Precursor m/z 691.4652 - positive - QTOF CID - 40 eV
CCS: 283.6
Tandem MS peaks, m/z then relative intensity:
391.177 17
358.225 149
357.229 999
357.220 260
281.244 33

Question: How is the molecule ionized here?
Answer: [2M+Na]+
Question: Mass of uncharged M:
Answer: 334.2369
Question: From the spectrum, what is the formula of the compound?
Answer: C18H30N4O2
